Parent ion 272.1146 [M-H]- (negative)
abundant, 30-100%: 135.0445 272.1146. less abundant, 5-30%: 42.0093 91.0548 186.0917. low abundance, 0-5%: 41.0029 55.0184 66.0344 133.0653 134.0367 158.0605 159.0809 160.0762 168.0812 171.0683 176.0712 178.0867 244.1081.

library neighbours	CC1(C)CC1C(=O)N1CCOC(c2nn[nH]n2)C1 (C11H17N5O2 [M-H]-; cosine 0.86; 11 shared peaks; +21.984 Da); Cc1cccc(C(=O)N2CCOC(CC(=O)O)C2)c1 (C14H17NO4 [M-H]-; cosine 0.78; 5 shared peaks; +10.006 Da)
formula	C13H15N5O2
precursor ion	C13H14N5O2-
groups	amide; benzene ring; morpholine
smiles	Cc1ccc(C(=O)N2CCOC(c3nn[nH]n3)C2)cc1
instrument	Orbitrap ID-X
collision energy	stepped or merged NCE 20/30/60
